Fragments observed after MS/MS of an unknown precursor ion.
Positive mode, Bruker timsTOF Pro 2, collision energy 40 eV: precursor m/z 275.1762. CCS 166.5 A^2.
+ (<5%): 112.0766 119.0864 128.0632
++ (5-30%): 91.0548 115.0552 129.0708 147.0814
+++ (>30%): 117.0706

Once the [M+H]+ adduct is accounted for, M = 275.1762 - 1.0073 = 274.1689 Da.
9 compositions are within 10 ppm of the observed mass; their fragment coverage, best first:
C16H22N2O2 +2.9 ppm, 100%
C9H19FN8O +8.5 ppm, 26%
C9H22N8S +0.4 ppm, 10%
Since C16H22N2O2 explains more fragment intensity than any rival, it was chosen (+2.9 ppm, RDBE 7).
Which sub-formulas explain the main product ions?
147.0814 C10H11O+, loss of C6H12N2O
129.0708 C10H9+, loss of C6H14N2O2
119.0864 C9H11+, loss of C7H12N2O2
117.0706 C9H9+, loss of C7H14N2O2
115.0552 C9H7+, loss of C7H16N2O2
91.0548 C7H7+, loss of C9H16N2O2; benzyl/tropylium
Candidate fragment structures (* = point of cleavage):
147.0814 *Cc1cccc2c1CCOC2
This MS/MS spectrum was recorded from CC1CN(C(=O)NCc2cccc3c2CCOC3)C1C, which has the formula C16H22N2O2.
